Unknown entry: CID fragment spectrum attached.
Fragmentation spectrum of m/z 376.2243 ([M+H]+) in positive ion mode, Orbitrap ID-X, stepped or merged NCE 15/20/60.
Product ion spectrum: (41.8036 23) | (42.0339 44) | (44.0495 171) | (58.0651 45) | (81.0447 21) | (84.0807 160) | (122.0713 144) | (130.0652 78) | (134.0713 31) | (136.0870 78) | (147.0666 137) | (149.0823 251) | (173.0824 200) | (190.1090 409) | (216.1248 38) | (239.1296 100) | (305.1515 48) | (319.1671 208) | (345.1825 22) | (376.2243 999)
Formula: C21H25N7
Smiles: Cc1cc(Nc2cc(N3CCN(C)CC3)nc(C=Cc3ccccc3)n2)n[nH]1
